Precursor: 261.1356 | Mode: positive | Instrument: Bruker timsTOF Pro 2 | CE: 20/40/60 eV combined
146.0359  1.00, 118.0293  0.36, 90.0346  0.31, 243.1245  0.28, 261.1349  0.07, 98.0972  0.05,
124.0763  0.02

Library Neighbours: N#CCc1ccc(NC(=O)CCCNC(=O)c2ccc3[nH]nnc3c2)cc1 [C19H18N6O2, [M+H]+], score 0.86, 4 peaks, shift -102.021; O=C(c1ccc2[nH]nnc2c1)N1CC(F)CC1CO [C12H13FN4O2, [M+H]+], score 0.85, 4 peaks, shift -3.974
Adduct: [M+H]+
Formula: C13H16N4O2
Fragments: 243.1245 C13H15N4O+, 146.0359 C7H4N3O+, 98.0972 C6H12N+
Neutral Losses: H2O (water) to 243.1245
Rdbe: 8
Smiles: CCC1(O)CCN(C(=O)c2ccc3[nH]nnc3c2)C1
